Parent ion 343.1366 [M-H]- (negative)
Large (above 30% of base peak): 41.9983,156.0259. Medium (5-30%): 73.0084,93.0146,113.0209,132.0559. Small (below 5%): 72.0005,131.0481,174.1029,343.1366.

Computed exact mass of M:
344.1449
Which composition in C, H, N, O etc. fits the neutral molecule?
C18H18F2N4O
Which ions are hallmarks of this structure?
41.9983 = cyanate
Inferred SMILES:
n1(CCC)c(CCNC(=O)c2cc(F)cc(F)c2)nc2cccnc21
Proposed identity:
3,5-DIFLUORO-N-(2-{3-PROPYL-3H-IMIDAZO[4,5-B]PYRIDIN-2-YL}ETHYL)BENZAMIDE
Which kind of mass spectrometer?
Orbitrap ID-X, MSn scans merged into one pseudo-MS2
CE:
merged NCE 15/20/40/60
